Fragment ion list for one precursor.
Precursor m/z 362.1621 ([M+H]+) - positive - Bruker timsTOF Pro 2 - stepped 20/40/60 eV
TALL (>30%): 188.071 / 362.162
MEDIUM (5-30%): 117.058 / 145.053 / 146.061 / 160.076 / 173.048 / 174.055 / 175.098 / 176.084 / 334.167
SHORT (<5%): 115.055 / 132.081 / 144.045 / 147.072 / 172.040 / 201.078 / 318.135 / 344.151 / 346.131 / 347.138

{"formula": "C20H19N5O2", "smiles": "Cc1n[nH]c(-c2ccc(NC(=O)c3ccc4c(c3)C(C)(C)C(=O)N4)cc2)n1"}
